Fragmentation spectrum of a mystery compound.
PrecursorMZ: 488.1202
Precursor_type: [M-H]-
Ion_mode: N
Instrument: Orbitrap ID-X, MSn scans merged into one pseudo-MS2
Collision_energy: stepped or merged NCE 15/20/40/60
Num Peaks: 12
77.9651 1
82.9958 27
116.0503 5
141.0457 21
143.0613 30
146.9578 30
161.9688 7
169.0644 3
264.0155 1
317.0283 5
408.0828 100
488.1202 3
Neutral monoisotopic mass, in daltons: 489.1293. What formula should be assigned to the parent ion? C25H22N5O2S2-. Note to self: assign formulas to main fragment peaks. 317.0283 C14H11N3O2S2-; 169.0644 C10H7N3-; 161.9688 C4H4NO2S2-; 146.9578 C4H3O2S2-; 143.0613 C9H7N2-; 141.0457 C9H5N2-; 116.0503 C8H6N-; 82.9958 C4H3S-. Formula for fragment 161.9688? C4H4NO2S2-. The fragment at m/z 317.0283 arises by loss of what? C11H11N2. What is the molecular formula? C25H23N5O2S2. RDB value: 17. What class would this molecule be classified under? Organoheterocyclic compounds > Benzodiazepines > 1,4-benzodiazepines. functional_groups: aniline nitrogen, nitrile, sulfonamide, benzene ring, thiophene, imidazole. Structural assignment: N#Cc1ccc2c(c1)CN(S(=O)(=O)c1cccs1)C(Cc1ccccc1)CN2Cc1cnc[nH]1.
